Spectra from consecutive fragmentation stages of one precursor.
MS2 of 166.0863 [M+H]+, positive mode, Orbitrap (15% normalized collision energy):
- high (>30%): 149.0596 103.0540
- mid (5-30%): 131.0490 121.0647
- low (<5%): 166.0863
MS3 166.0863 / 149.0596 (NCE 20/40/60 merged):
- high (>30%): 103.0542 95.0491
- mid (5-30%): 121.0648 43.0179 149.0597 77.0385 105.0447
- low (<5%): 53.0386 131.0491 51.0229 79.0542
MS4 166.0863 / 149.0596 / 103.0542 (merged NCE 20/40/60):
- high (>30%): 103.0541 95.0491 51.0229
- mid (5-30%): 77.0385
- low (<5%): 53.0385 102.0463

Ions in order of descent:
C9H12NO2+, minus H3N gives C9H9O2+, minus CH2O2 gives C8H7+
formula	C9H11NO2
smiles	CC(N)(C(=O)O)c1ccccc1
